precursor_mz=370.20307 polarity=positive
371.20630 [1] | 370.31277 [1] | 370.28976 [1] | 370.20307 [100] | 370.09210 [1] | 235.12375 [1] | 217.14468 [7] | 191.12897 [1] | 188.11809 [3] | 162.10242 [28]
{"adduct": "[M+H]+", "formula": "C20H24FN5O", "fragments": "217.14468 C12H17N4+; 162.10242 C9H12N3+", "groups": "amide; tertiary amine; benzene ring; piperazine; aryl fluoride", "smiles": "O=C(CN1CCN(c2ccc(C3CC3)nn2)CC1)NCc1ccc(F)cc1", "instrument": "Orbitrap ID-X", "collision_energy": "NCE 20%"}
